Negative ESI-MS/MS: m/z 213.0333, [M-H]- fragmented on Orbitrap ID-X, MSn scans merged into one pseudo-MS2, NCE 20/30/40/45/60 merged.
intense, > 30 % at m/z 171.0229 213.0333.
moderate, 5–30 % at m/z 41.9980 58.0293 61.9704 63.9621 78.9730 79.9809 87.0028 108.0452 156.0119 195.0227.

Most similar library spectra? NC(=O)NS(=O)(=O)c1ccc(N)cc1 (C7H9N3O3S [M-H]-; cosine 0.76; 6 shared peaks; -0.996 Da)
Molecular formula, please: C8H10N2O3S
Fragment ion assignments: 195.0227 C8H7N2O2S-, 171.0229 C6H7N2O2S-, 79.9809 H2NO2S-, 78.9730 HNO2S-, 63.9621 O2S-, 61.9704 NOS-, 58.0293 C2H4NO-, 41.9980 CNO-
Compound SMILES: CC(=O)NS(=O)(=O)c1ccc(N)cc1
Name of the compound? sulfacetamide
